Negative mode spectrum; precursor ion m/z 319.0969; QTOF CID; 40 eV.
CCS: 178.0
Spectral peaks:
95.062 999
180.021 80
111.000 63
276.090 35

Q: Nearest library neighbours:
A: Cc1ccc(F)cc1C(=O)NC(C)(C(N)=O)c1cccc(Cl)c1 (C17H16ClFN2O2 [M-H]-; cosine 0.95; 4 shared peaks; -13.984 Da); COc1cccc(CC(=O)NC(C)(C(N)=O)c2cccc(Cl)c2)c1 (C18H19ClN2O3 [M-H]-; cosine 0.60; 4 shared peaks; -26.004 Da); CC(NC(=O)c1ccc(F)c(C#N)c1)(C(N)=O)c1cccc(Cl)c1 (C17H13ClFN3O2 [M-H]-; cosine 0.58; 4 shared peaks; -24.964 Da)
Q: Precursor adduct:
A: [M-H]-
Q: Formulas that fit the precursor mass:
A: C15H17ClN4O2 (+0.5 ppm), C14H25O2PS2 (+2.6 ppm), C13H21O7P (+5.3 ppm); 72 CHNOPSFCl formulas within 10 ppm
Q: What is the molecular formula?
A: C15H17ClN4O2
Q: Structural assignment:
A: Cc1c(C(=O)NC(C)(C(N)=O)c2cccc(Cl)c2)cnn1C
